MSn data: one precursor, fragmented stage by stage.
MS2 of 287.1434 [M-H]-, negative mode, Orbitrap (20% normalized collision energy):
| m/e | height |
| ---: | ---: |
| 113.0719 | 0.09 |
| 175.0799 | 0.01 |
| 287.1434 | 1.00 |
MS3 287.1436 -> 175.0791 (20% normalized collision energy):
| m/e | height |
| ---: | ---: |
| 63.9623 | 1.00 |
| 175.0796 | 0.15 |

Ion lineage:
C13H23N2O3S- -(C5H8N2O)-> C8H15O2S-
Question: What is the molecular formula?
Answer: C13H24N2O3S
Question: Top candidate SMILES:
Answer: O=C1CC(CNS(=O)(=O)CCC2CCCCC2)CN1
